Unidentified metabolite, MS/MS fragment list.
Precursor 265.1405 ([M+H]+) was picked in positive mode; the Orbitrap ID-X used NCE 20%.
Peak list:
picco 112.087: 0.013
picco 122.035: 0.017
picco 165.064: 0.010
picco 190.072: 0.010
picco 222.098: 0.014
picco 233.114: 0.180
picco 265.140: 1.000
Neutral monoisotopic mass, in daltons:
264.1335
Any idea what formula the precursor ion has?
C11H17N6O2+
Note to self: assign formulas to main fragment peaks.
233.114 C10H13N6O+
What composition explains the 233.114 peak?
C10H13N6O+
Neutral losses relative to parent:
CH4O (methanol) to 233.114
Provide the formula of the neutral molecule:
C11H16N6O2
Count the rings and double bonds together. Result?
7
Groups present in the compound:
methoxy, secondary amine, piperazine, pyrimidine
Deduced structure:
COCc1cc(=O)n2[nH]c(N3CCNCC3)nc2n1
